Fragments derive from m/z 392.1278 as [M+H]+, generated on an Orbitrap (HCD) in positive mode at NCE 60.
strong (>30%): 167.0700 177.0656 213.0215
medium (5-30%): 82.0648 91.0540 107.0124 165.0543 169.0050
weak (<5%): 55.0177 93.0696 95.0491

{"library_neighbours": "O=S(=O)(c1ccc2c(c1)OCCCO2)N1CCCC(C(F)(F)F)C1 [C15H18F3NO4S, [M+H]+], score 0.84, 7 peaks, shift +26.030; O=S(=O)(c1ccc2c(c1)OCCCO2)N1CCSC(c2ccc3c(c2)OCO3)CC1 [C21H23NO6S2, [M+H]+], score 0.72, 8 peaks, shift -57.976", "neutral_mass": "391.1202", "candidate_formulas": "C18H21N3O5S (+0.8 ppm), C12H27Cl2N5O3S (-1.6 ppm), C11H24ClFN5O5P (+4.5 ppm), C20H22ClNO5 (+4.8 ppm); 67 CHNOPSFCl formulas within 5 ppm", "formula": "C18H21N3O5S", "smiles": "c1nccnc1OC1CCCN(S(=O)(=O)c2ccc3c(c2)OCCCO3)C1"}
